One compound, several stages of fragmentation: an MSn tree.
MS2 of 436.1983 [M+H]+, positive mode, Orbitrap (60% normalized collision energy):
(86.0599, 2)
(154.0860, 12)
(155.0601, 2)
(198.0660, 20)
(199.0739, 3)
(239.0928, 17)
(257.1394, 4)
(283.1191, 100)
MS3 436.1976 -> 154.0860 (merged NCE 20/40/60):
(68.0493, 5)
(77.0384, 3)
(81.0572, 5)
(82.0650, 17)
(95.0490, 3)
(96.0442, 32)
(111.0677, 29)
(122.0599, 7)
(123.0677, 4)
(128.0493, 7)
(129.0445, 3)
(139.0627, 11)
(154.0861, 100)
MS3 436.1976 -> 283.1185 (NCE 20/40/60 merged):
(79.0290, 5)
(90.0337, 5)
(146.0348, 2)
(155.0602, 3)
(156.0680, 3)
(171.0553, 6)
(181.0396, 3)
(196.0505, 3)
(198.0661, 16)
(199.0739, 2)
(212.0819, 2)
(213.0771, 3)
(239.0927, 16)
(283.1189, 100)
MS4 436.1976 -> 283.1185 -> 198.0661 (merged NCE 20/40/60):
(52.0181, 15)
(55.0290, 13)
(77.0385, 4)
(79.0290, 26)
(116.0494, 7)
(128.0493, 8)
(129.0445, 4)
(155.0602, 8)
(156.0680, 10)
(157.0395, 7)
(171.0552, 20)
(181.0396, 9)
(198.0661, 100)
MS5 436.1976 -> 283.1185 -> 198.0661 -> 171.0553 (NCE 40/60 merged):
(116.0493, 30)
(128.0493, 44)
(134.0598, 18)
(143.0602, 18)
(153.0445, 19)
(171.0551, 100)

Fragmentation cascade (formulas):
C23H26N5O4+ -(C15H14N4O2)-> C8H12NO2+
C23H26N5O4+ -(C8H11NO2)-> C15H15N4O2+ -(C4H7NO)-> C11H8N3O+ -(CHN)-> C10H7N2O+
Formula: C23H25N5O4
Smiles: O(C)c1cc(NC(=O)Nc2cccc(-c3ccc(N4CCOCC4)nn3)c2)cc(OC)c1
Name: 3-(3,5-DIMETHOXYPHENYL)-1-{3-[6-(MORPHOLIN-4-YL)PYRIDAZIN-3-YL]PHENYL}UREA
